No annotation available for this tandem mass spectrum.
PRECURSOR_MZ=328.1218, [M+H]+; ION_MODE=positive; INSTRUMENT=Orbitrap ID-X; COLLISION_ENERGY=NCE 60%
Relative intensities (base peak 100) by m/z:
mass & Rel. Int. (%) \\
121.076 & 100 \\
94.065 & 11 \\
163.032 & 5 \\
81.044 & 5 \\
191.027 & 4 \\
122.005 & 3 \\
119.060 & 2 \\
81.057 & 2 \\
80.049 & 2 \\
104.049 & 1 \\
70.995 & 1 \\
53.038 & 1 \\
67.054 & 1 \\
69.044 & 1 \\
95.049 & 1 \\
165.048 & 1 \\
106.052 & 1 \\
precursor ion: C16H18N5OS+
fragments: 191.027 C9H7N2OS+; 163.032 C8H7N2S+; 121.076 C7H9N2+; 94.065 C6H8N+; 81.044 C4H5N2+
formula: C16H17N5OS
groups: amide; pyrazole; thiazole
smiles: Cc1nc(-n2cccc2)sc1C(=O)NC1CCn2nccc2C1
